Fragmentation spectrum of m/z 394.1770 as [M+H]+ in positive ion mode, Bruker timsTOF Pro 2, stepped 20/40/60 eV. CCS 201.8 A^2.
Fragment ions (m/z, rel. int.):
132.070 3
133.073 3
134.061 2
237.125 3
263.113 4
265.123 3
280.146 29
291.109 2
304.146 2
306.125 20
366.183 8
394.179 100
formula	C22H23N3O4
smiles	COc1ccc(-c2cc(NC(=O)C3COCCO3)n(-c3cccc(C)c3)n2)cc1
